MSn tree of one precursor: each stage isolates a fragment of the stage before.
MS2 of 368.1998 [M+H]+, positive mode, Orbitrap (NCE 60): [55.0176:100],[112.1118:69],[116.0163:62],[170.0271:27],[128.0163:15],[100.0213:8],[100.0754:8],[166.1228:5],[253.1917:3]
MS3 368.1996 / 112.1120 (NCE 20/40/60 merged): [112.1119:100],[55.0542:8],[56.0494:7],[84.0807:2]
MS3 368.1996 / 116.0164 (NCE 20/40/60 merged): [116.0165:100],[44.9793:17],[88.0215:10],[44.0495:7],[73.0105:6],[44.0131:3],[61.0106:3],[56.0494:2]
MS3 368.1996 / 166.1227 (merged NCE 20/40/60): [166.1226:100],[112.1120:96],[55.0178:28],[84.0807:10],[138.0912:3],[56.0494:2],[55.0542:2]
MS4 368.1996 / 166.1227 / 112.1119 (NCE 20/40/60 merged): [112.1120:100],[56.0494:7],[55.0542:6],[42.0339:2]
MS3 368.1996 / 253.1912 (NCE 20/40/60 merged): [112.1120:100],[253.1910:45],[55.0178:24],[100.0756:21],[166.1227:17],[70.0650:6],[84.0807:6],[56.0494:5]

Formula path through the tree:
C18H30N3O3S+, minus C11H16N2O3S gives C7H14N+
C18H30N3O3S+, minus C14H24N2O2 gives C4H6NOS+
C18H30N3O3S+, minus C8H14N2O2S gives C10H16NO+, minus C3H2O gives C7H14N+
C18H30N3O3S+, minus C4H5NOS gives C14H25N2O2+
FORMULA: C18H29N3O3S
SMILES: Cc1csc(=O)n1CCC(=O)N1CCC(CCN2CCOCC2)CC1
